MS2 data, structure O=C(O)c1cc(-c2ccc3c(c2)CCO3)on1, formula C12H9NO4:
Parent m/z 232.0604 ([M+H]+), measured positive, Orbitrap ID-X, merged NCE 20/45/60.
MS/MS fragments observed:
m/z|Height
232.060|100
160.075|7
159.068|8
158.060|43
147.044|9
131.049|6
130.065|25
117.057|5
115.054|4
103.054|49
95.049|6
